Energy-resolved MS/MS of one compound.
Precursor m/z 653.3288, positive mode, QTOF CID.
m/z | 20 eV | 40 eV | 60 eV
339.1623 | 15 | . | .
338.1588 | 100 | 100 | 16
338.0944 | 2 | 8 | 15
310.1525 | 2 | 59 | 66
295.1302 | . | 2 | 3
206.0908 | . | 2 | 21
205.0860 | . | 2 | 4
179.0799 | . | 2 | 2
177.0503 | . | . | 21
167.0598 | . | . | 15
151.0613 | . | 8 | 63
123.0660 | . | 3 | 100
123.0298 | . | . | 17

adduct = [2M+Na]+
fragments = 338.1588 C16H21N5NaO2+, 151.0613 C6H7N4O+, 123.0298 C4H3N4O+
formula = C16H21N5O2
smiles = Cc1ccccc1Cc1nnn(CC(=O)NCC2CCCO2)n1
